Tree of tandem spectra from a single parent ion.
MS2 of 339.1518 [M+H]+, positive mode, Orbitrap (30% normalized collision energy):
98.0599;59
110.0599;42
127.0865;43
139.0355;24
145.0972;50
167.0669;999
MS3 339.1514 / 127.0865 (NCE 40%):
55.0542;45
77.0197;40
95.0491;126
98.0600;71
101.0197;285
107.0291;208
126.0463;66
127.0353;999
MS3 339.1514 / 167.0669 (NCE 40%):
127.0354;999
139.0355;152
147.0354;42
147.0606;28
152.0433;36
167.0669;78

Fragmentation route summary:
C17H21F2N2O3+, minus C11H10F2O2 gives C6H11N2O+
C17H21F2N2O3+, minus C7H12N2O3 gives C10H9F2+
- Provide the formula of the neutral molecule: C17H20F2N2O3
- Propose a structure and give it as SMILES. NC(=O)C1(O)CCN(C(=O)C2(c3ccc(F)cc3F)CCC2)CC1
